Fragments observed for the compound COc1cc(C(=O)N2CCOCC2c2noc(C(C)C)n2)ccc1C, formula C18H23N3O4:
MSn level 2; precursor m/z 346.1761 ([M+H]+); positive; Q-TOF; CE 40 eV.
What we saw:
77.039 = 53
91.055 = 224
106.042 = 21
121.065 = 284
149.060 = 1000
